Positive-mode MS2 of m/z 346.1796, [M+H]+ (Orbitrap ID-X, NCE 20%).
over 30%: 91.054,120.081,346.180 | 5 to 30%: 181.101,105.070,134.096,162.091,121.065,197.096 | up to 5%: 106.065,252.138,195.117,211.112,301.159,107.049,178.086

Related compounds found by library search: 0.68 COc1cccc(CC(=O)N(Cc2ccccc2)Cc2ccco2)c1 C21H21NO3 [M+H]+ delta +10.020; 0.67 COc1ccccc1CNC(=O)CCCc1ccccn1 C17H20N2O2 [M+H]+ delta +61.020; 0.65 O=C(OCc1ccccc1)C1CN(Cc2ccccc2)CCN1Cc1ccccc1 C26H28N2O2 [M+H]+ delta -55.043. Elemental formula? C23H23NO2. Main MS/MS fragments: 181.101 C14H13+, 120.081 C8H10N+, 91.054 C7H7+. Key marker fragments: 91.054 = benzyl/tropylium. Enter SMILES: CC(Oc1ccccc1)C(=O)N(Cc1ccccc1)Cc1ccccc1.
